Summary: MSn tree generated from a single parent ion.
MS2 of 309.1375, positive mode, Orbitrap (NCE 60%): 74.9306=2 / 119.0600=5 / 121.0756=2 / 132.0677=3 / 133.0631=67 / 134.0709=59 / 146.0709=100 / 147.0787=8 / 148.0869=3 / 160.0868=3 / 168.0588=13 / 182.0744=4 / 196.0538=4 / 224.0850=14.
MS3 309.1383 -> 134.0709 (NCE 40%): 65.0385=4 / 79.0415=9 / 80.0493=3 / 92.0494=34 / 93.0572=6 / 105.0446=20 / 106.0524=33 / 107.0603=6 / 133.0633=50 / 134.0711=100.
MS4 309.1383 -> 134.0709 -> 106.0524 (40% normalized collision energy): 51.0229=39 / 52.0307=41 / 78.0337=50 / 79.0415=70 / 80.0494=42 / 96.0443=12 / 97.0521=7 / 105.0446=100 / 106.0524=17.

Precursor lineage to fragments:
C14H21N4O2S+ -(C7H13NO2S)-> C7H8N3+ -(CH2N)-> C6H6N2+
adduct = [M+H]+
formula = C14H20N4O2S
smiles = CCCS(=O)(=O)N1CCN(c2nc3ccccc3[nH]2)CC1
